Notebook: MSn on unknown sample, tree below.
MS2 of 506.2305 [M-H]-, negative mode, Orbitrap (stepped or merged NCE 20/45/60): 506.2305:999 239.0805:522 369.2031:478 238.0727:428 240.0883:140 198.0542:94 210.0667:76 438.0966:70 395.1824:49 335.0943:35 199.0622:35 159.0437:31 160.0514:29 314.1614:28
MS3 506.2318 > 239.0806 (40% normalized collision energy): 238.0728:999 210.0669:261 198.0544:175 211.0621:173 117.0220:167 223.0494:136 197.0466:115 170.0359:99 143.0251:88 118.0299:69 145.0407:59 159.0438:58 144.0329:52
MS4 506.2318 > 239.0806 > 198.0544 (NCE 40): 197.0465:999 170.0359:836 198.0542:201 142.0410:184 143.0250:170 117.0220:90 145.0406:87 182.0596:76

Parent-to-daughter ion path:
C26H29FN7O3- -(C14H20FN2O2)-> C12H9N5O- -(C2H3N)-> C10H6N4O-
FORMULA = C26H30FN7O3
NAME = barasertib-HQPA
SMILES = CCN(CCO)CCCOc1ccc2c(Nc3cc(CC(=O)Nc4cccc(F)c4)[nH]n3)ncnc2c1
